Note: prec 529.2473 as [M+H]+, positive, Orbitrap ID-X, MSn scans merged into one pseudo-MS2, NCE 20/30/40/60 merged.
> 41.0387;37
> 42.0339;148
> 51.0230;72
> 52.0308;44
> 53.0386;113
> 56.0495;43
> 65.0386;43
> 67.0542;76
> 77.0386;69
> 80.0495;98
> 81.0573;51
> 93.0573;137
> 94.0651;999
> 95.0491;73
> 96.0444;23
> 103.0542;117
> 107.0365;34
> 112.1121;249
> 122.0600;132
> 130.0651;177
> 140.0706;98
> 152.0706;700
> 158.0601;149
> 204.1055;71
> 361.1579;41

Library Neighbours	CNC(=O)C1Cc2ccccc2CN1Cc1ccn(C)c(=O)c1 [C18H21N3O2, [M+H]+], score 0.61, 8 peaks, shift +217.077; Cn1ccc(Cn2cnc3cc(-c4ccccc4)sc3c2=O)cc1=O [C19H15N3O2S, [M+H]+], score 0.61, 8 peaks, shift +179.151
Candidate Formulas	C27H36N4O5S (-1.2 ppm), C19H41Cl2F3N6OS (+1.6 ppm), C16H38F2N6O9S (+2.1 ppm), C20H41N4O8PS (+3.3 ppm), C29H38Cl2N4O (-4.2 ppm); 167 CHNOPSFCl formulas within 5 ppm
Formula	C27H36N4O5S
Fragments	158.0601 C10H8NO+; 152.0706 C8H10NO2+; 130.0651 C9H8N+; 112.1121 C7H14N+; 94.0651 C6H8N+
Smiles	c1(CNC(=O)c2c(C)n(C(C)C3CCN(S(=O)(=O)CC)CC3)c3ccccc23)c(OC)cc(C)[nH]c1=O
